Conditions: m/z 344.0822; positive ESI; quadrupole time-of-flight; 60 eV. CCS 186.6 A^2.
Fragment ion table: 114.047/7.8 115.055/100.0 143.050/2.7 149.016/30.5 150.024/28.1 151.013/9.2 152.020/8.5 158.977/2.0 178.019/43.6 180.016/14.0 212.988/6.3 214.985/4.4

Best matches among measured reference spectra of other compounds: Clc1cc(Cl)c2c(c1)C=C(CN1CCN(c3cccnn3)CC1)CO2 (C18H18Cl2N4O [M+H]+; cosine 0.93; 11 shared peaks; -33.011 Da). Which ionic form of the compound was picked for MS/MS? [M+H]+. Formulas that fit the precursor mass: C12H20ClFNO5P (-0.7 ppm), C16H19Cl2NO3 (+2.1 ppm), C10H14ClN9OS (+5.4 ppm), C10H16F6NO3P (-6.6 ppm); 92 CHNOPSFCl formulas within 10 ppm. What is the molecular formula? C16H19Cl2NO3. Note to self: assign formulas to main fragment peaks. 212.988 C10H7Cl2O+; 150.024 C9H7Cl+; 149.016 C9H6Cl+. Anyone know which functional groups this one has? alcohol; secondary amine; benzene ring; aryl chloride. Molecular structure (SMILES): C1Oc2c(Cl)cc(Cl)cc2C=C1CNCC1(O)CCOCC1.
